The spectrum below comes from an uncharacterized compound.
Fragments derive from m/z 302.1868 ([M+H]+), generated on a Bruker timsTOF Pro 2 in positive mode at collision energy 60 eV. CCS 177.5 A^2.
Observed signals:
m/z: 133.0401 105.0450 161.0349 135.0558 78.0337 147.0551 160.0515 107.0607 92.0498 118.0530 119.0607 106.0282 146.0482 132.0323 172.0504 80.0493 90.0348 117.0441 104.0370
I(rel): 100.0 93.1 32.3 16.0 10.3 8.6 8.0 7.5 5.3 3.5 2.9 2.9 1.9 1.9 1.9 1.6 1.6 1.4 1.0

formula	C17H23N3O2
smiles	CCCN(CC1CC1)C(=O)c1ccc2[nH]c(OCC)nc2c1
name	N-(cyclopropylmethyl)-2-ethoxy-N-propyl-1H-1,3-benzodiazole-5-carboxamide
